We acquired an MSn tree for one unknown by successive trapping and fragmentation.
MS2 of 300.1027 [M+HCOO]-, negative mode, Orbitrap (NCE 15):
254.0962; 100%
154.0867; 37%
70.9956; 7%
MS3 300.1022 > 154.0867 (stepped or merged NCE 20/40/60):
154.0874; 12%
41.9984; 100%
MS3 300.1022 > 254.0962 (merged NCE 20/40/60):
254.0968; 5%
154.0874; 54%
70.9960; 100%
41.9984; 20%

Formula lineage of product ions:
C12H18N3O4S- -(C4H6N2O2S)-> C8H12NO2-
C12H18N3O4S- -(CH2O2)-> C11H16N3O2S-
Which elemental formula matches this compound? C11H17N3O2S. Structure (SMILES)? Cc1nnsc1C(=O)NCC1(O)CCCCC1.
